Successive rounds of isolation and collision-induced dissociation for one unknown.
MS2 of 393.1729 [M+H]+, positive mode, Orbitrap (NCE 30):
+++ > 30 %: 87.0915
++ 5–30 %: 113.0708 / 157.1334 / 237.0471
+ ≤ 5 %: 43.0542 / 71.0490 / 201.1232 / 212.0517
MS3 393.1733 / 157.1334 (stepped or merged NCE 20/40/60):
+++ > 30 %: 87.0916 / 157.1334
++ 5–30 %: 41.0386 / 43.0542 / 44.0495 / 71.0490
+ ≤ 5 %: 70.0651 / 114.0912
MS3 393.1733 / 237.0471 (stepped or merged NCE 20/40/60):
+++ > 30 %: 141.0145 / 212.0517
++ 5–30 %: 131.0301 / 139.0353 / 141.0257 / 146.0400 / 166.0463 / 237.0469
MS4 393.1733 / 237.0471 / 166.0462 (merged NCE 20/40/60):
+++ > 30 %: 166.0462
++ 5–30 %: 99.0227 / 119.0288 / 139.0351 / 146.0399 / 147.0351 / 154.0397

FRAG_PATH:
C19H23F2N4O3+, minus C11H6F2N2O2 gives C8H17N2O+
C19H23F2N4O3+, minus C8H16N2O gives C11H7F2N2O2+, minus C2HNO2 gives C9H6F2N+
Give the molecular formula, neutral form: C19H22F2N4O3
Translate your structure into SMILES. CC(C)C(=O)N1CCN(C(=O)NCc2cc(-c3ccc(F)cc3F)on2)CC1
